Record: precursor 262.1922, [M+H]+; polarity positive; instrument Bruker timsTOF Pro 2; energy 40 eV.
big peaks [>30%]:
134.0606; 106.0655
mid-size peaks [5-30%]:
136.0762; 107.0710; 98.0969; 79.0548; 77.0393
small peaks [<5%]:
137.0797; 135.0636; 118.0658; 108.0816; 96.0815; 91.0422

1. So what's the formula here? C15H23N3O
2. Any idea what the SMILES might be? CNCC1CCN(C(=O)c2ccc(C)nc2C)CC1
